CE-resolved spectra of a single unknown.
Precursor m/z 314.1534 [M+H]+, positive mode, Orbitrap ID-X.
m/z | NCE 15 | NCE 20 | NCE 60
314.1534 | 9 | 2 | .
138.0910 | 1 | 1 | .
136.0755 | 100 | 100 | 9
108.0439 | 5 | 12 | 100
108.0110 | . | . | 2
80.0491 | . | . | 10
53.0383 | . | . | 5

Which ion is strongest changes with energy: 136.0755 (C8H10NO+) at the low end, 108.0439 (C6H6NO+) at the high end.
Label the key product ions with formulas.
136.0755 C8H10NO+; 108.0439 C6H6NO+; 80.0491 C5H6N+
Neutral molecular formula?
C14H23N3O3S
Substance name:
1-(ETHANESULFONYL)-4-[(6-ETHOXYPYRIDIN-3-YL)METHYL]PIPERAZINE
SMILES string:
CCOc1ccc(CN2CCN(S(=O)(=O)CC)CC2)cn1
